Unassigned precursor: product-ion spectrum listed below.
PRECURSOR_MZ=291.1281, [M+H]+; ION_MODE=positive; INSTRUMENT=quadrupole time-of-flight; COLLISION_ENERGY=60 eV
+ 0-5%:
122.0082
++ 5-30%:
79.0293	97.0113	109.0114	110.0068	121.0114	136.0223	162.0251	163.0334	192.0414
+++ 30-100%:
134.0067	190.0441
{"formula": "C14H18N4OS", "smiles": "C(C(N)=O)N(CC(C)C)c1cc(-c2cccs2)ncn1"}
